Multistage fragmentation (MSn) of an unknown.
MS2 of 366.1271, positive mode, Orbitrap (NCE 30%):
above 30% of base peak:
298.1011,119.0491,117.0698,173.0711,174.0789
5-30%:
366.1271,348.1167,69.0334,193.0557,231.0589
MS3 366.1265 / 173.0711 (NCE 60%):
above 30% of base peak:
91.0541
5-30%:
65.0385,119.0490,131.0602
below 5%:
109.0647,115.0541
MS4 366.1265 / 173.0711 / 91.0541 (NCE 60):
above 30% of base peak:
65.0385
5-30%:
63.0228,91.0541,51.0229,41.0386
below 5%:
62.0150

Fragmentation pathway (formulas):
C20H20N3O2S+, minus C10H11NOS gives C10H9N2O+, minus C3H2N2O gives C7H7+
1. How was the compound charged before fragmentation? [M+H]+
2. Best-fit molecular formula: C20H19N3O2S
3. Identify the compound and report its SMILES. Cc1ccccc1-c1nnc(CSc2ccc(NC(=O)C3CC3)cc2)o1
4. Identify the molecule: N-[4-({[5-(2-METHYLPHENYL)-1,3,4-OXADIAZOL-2-YL]METHYL}SULFANYL)PHENYL]CYCLOPROPANECARBOXAMIDE
